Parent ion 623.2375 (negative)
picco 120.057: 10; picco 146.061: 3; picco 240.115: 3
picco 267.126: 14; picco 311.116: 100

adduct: [2M-H]-
neutral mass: 312.1222
formula: C16H16N4O3
fragments: 311.116 C16H15N4O3-; 267.126 C15H15N4O-; 146.061 C9H8NO-; 120.057 C6H6N3-
groups: carboxylic acid, amide, benzene ring, piperazine
smiles: O=C(O)c1cccc(C(=O)N2CCN(c3cnccn3)CC2)c1
name: 3-[4-(pyrazin-2-yl)piperazine-1-carbonyl]benzoic acid
instrument: Bruker timsTOF Pro 2
collision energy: 20/40/60 eV combined
ccs: 253.2
